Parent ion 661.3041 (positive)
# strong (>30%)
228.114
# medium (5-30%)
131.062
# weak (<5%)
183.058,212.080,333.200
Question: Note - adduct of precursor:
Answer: [2M+H]+
Question: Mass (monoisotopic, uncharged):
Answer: 330.1481
Question: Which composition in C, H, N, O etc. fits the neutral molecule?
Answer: C20H18N4O
Question: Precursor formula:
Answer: C40H37N8O2+
Question: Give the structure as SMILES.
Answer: c1cccc2c1N(C(=O)c1cnc(-c3ccccc3)nc1)CCN2C
Question: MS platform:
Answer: Bruker timsTOF Pro 2
Question: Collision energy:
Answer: 60 eV
